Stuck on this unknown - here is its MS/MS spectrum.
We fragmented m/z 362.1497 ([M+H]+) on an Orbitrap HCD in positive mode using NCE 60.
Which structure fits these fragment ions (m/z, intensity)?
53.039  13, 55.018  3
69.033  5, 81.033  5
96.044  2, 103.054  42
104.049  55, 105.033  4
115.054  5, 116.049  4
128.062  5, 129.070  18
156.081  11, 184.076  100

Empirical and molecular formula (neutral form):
C21H19N3O3
Give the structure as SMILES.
CNC(=O)c1cccc(NC(=O)c2nc(-c3ccccc3)oc2C2CC2)c1
